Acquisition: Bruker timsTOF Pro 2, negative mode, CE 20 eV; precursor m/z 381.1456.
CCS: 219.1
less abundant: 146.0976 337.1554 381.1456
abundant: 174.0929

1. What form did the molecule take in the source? [M-H]-
2. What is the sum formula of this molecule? C21H22N2O5
3. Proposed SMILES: c1(CNC(=O)C2CCN(c3ccc(C)cc3)C2=O)ccc(OC)c(C(=O)O)c1
4. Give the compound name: 2-methoxy-5-({[1-(4-methylphenyl)-2-oxopyrrolidin-3-yl]formamido}methyl)benzoic acid
